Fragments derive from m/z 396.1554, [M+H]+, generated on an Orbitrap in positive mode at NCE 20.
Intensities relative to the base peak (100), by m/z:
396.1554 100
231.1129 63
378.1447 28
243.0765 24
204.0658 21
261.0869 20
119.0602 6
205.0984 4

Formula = C21H21N3O5
Smiles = O=C1c2ccccc2C(=O)N1CC(O)CNc1ccc(N2CCOCC2=O)cc1
